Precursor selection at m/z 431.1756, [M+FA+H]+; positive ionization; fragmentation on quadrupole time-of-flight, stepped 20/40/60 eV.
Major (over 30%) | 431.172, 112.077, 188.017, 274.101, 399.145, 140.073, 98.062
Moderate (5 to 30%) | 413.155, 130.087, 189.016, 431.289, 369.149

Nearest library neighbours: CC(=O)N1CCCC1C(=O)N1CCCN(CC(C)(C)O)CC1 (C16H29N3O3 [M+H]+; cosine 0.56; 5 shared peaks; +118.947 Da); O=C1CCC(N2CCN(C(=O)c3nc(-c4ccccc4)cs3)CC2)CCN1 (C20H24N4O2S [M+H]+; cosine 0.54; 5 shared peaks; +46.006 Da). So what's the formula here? C20H24N4O2S. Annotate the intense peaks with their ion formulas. 274.101 C14H16N3OS+; 188.017 C10H6NOS+; 112.077 C6H10NO+. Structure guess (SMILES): CN1CCCC1C(=O)N1CCN(C(=O)c2ncsc2-c2ccccc2)CC1.
